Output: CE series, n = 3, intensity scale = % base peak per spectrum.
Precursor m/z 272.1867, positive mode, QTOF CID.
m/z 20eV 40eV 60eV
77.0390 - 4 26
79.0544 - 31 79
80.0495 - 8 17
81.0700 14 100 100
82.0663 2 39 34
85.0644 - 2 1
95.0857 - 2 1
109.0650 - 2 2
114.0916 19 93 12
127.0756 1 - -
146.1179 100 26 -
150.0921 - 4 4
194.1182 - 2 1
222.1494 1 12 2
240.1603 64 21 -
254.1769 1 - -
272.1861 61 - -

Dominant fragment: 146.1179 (C7H16NO2+) at low energy, 81.0700 (C6H9+) at high energy.
1. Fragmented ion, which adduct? [M+H]+
2. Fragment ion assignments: 240.1603 C13H22NO3+, 222.1494 C13H20NO2+, 146.1179 C7H16NO2+, 114.0916 C6H12NO+, 82.0663 C5H8N+, 81.0700 C6H9+, 80.0495 C5H6N+, 79.0544 C6H7+
3. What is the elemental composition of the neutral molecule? C14H25NO4
4. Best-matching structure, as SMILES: COCC1CC(OC)CN1C(=O)C1CCC(O)CC1
